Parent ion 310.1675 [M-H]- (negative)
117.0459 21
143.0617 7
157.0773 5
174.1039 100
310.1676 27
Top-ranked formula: C17H21N5O. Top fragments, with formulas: 174.1039 C10H12N3-, 143.0617 C9H7N2-, 117.0459 C7H5N2-. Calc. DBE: 10. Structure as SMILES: CCC(NC(=O)Cc1c(C)n[nH]c1C)c1nc2ccccc2[nH]1. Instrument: Bruker timsTOF Pro 2. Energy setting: stepped 20/40/60 eV. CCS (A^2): 178.3.
